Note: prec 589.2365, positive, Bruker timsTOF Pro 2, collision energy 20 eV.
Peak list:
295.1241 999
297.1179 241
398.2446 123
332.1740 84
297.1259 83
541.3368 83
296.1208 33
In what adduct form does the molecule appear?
[2M+H]+
Give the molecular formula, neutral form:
C15H19ClN2O2
